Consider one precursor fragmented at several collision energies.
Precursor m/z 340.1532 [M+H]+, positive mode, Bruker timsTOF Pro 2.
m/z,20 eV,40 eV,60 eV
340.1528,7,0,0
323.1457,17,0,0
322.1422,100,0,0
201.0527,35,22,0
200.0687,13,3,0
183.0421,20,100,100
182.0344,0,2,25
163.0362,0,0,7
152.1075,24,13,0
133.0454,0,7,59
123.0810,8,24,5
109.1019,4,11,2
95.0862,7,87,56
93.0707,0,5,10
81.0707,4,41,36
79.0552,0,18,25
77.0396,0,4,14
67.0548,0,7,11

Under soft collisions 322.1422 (C18H19F3NO+) leads; under hard collisions 183.0421 (C10H6F3+) leads.
- Assign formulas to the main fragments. 322.1422 C18H19F3NO+; 200.0687 C10H9F3N+; 183.0421 C10H6F3+; 182.0344 C10H5F3+; 152.1075 C9H14NO+; 123.0810 C8H11O+; 109.1019 C8H13+; 95.0862 C7H11+
- Molecular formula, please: C18H20F3NO2
- 2D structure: O=C(CC1CCCCC1O)NCC#Cc1ccc(C(F)(F)F)cc1
